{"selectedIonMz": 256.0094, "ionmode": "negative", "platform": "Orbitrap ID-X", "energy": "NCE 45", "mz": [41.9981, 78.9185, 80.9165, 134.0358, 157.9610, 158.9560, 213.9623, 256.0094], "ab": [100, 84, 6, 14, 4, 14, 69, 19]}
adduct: [M-H]-
formula: C9H12BrN3O
smiles: n1[nH]c(C)c(Br)c1C(=O)N1CC(C)C1
